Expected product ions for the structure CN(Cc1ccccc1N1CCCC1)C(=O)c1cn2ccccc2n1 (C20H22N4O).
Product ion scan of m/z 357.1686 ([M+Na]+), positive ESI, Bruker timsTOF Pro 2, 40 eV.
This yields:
91.056 7 C7H7+
118.065 7 C8H8N+
140.069 2
145.089 7 C10H11N+
160.113 100 C11H14N+
198.068 7
